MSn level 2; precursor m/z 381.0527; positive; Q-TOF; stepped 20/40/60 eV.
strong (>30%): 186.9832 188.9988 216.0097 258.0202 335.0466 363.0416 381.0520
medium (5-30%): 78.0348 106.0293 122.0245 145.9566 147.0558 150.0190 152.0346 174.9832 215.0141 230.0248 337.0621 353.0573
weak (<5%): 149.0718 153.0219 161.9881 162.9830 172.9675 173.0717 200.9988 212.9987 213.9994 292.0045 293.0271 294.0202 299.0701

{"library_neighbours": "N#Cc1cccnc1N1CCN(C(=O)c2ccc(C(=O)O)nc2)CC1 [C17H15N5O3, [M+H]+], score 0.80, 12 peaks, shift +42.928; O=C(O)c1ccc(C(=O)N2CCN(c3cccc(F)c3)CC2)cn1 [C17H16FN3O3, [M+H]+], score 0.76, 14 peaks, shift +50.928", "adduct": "[M+H]+", "candidate_formulas": "C16H14Cl2N4O3 (+3.0 ppm), C16H22Cl2O2S2 (+4.2 ppm), C19H10ClFN4O2 (-5.8 ppm); 197 CHNOPSFCl formulas within 10 ppm", "formula": "C16H14Cl2N4O3", "smiles": "O=C(O)c1ccc(C(=O)N2CCN(c3ncc(Cl)cc3Cl)CC2)cn1"}
